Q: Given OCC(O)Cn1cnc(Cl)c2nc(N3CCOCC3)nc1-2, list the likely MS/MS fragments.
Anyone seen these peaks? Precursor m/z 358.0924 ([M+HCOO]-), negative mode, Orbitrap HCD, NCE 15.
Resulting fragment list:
44.998;100 238.048;32 252.064;3 282.074;25 312.084;2 358.090;5
